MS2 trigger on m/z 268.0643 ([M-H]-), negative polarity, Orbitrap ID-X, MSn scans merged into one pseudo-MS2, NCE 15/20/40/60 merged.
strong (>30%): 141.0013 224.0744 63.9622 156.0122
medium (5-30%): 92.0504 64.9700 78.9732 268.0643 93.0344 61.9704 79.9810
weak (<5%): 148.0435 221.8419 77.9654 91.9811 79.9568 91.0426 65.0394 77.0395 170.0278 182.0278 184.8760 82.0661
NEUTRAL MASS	269.0722
PRECURSOR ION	C12H14NO4S-
FRAGMENTS	224.0744 C11H14NO2S-, 156.0122 C6H6NO2S-, 141.0013 C6H5O2S-, 64.9700 HO2S-, 63.9622 O2S-
NEUTRAL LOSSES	CO2 (carbon dioxide) to 224.0744
FORMULA	C12H15NO4S
RDBE	6
GROUPS	carboxylic acid, sulfonamide, benzene ring, piperidine
SMILES	O=C(O)c1ccccc1S(=O)(=O)N1CCCCC1
